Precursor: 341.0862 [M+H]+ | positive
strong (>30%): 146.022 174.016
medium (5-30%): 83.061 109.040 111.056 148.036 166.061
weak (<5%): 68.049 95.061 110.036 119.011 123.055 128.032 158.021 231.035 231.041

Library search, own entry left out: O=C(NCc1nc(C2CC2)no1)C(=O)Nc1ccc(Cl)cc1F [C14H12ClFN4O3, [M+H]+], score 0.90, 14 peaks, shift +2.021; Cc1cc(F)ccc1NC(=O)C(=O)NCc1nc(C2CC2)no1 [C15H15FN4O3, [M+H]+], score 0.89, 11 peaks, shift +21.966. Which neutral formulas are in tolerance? C14H11F3N4O3 (+1.8 ppm), C19H16O4S (+5.9 ppm), C11H21ClF3O4P (-8.5 ppm), C13H13FN4O6 (-8.8 ppm), C12H19F2N2O3PS (-9.7 ppm); 101 CHNOPSFCl formulas within 10 ppm. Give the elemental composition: C14H11F3N4O3. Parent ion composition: C14H12F3N4O3+. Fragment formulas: 174.016 C7H3F3NO+; 166.061 C7H8N3O2+; 148.036 C6H5F3N+; 146.022 C6H3F3N+; 123.055 C6H7N2O+; 111.056 C5H7N2O+; 109.040 C5H5N2O+; 83.061 C4H7N2+. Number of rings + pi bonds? 10. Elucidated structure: O=C(NCc1nc(C2CC2)no1)C(=O)Nc1ccc(F)c(F)c1F. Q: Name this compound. N-[(3-cyclopropyl-1,2,4-oxadiazol-5-yl)methyl]-N'-(2,3,4-trifluorophenyl)ethanediamide. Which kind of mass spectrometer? Bruker timsTOF Pro 2. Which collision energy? 40 eV. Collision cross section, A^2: 178.7.
